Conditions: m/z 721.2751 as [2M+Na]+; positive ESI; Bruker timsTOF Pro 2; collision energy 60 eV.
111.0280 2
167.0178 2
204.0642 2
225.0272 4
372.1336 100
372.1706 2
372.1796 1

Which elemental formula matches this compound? C20H19N3O3. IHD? 13. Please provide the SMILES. CC1c2ccccc2CCN1C(=O)Cn1c(=O)[nH]c2ccccc2c1=O.
